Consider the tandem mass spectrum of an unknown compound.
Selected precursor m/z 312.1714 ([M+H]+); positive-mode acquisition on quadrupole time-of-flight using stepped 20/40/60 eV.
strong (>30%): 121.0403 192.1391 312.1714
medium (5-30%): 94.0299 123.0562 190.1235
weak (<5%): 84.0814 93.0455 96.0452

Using [M+H]+, the arithmetic 312.1714 - 1.0073 gives 311.1641 Da for M.
Even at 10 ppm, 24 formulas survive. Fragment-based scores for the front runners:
C15H22FN3O3 -1.3 ppm, 100%
C18H21N3O2 +2.4 ppm, 100%
C11H18FN9O +7.4 ppm, 100%
Parsimony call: C18H21N3O2 (+2.4 ppm, RDBE 10) beats C15H22FN3O3, which covers the fragments equally but needs more heteroatom kinds.
Reading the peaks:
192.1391 C12H18NO+, loss of C6H4N2O
190.1235 C12H16NO+, loss of C6H6N2O
123.0562 C6H7N2O+, loss of C12H15NO
121.0403 C6H5N2O+, loss of C12H17NO
Observed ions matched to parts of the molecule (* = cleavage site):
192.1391 *N1CCC(c2cccc(OC)c2)CC1
190.1235 *N1CCC(c2cccc(OC)c2)CC1
123.0562 *C(=O)c1cncnc1C
121.0403 *C(=O)c1cncnc1C
Verdict: 5-[4-(3-methoxyphenyl)piperidine-1-carbonyl]-4-methylpyrimidine, formula C18H21N3O2, SMILES COc1cccc(C2CCN(C(=O)c3cncnc3C)CC2)c1.
